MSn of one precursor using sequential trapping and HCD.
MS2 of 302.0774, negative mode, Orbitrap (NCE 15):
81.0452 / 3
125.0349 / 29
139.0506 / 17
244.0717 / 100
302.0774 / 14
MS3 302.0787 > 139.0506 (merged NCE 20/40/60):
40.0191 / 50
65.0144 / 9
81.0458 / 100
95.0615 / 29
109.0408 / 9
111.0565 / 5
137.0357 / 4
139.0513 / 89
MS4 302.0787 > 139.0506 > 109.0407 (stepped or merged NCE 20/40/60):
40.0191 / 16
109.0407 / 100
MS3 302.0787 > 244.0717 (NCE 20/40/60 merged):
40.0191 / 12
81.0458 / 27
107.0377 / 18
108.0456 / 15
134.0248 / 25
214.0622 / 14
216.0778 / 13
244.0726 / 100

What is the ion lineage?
C14H12N3O5- -(C8H5NO3)-> C6H7N2O2- -(CH2O)-> C5H5N2O-
C14H12N3O5- -(C2H2O2)-> C12H10N3O3-
{"adduct": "[M-H]-", "formula": "C14H13N3O5", "smiles": "Cc1cc(C(=O)OCC(=O)Nc2ccc3c(c2)OCO3)n[nH]1"}
